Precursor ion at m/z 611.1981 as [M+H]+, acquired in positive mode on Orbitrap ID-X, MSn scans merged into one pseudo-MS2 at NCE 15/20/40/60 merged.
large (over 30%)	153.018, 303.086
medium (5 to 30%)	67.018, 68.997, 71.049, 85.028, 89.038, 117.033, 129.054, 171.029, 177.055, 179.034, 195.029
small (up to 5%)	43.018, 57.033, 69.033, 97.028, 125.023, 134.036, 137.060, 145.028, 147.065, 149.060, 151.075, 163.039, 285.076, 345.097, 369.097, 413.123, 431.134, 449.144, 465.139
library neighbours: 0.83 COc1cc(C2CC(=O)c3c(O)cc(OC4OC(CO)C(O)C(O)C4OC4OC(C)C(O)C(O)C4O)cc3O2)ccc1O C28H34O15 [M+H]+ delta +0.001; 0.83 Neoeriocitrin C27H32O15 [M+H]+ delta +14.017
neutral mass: 610.1898
formula: C28H34O15
precursor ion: C28H35O15+
fragments: 303.086 C16H15O6+; 177.055 C10H9O3+; 153.018 C7H5O4+
class: Phenylpropanoids and polyketides > Flavonoids > Flavonoid glycosides
np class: Shikimates and Phenylpropanoids > Flavonoids
name: hesperidin
smiles: COc1ccc(C2CC(=O)c3c(O)cc(OC4OC(COC5OC(C)C(O)C(O)C5O)C(O)C(O)C4O)cc3O2)cc1O
main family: Rutaceae
